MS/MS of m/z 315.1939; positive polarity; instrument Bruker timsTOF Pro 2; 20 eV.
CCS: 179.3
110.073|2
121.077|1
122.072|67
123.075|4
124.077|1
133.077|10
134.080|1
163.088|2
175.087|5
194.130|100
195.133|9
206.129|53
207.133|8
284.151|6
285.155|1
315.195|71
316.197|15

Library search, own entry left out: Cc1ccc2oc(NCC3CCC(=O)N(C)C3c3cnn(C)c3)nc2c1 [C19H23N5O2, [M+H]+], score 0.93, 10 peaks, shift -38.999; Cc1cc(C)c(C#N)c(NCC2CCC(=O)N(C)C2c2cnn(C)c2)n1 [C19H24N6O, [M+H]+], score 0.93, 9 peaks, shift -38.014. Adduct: [M+H]+. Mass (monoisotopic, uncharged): 314.1855. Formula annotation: C16H22N6O. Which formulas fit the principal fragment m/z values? 206.129 C11H16N3O+; 194.130 C10H16N3O+; 122.072 C6H8N3+. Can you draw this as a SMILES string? Cc1nccc(NCC2CCC(=O)N(C)C2c2cnn(C)c2)n1. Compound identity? (5R,6S)-1-methyl-6-(1-methyl-1H-pyrazol-4-yl)-5-{[(2-methylpyrimidin-4-yl)amino]methyl}piperidin-2-one.
